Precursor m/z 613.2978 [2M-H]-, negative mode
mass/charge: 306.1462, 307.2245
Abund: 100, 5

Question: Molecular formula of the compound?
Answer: C15H21N3O4
Question: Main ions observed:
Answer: 306.1462 C15H20N3O4-
Question: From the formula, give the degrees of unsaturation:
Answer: 7
Question: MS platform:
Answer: Bruker timsTOF Pro 2
Question: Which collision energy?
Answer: 40 eV
Question: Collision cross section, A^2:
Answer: 265.7
